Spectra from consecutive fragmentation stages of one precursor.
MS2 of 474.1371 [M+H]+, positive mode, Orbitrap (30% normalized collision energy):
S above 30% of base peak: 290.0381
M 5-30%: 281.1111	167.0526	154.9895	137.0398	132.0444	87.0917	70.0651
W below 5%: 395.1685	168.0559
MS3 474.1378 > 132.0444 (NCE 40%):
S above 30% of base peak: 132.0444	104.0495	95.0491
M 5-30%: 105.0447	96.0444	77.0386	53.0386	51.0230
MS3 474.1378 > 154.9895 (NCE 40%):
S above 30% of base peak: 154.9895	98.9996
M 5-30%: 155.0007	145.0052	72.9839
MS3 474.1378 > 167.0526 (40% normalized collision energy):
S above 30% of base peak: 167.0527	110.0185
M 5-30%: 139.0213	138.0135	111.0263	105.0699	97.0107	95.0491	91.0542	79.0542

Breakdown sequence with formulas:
C27H22ClFN3O2+ -(C19H16ClFN2O)-> C8H6NO+
Formula	C27H21ClFN3O2
Smiles	Cc1ccc(F)cc1C(=O)Nc1ccc(C(=O)N2Cc3cccn3Cc3ccccc32)c(Cl)c1
Name	Lixivaptan
